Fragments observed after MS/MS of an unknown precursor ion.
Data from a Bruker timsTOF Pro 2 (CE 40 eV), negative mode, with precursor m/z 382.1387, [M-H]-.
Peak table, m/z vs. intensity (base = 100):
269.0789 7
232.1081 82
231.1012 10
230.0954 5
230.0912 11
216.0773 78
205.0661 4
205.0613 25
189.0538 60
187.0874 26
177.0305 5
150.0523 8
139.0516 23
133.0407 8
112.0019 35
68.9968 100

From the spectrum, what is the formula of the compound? C18H20F3N3O3. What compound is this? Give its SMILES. CC(C)C(NC(=O)C(F)(F)F)C(=O)N(Cc1cccnc1)Cc1ccco1.
